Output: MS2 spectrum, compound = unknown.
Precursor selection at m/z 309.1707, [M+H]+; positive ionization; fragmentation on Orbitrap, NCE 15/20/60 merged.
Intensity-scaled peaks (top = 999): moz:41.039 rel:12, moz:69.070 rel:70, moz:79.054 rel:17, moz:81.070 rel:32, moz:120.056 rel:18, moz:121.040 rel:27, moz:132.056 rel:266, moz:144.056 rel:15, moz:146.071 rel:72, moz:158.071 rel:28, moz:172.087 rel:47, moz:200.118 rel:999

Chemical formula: C18H20N4O
Candidate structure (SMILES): Cc1cccnc1OCC1CCN(c2cccc(C#N)n2)CC1
